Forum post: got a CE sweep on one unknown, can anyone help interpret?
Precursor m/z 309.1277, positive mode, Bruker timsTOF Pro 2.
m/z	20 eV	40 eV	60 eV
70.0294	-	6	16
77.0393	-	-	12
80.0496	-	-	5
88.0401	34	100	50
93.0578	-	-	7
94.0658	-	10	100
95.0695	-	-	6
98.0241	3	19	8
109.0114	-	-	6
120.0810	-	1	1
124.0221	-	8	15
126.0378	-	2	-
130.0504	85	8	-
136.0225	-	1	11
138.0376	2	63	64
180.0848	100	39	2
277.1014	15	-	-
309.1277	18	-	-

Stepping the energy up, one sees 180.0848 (C10H14NS+) lose its lead to 94.0658 (C6H8N+).
Question: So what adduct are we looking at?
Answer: [M+H]+
Question: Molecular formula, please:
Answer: C15H20N2O3S
Question: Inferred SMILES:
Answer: C(=O)(NCCC(=O)N1CCC(C)Sc2ccccc21)OC
Question: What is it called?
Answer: methyl N-[3-(2-methyl-2,3,4,5-tetrahydro-1,5-benzothiazepin-5-yl)-3-oxopropyl]carbamate
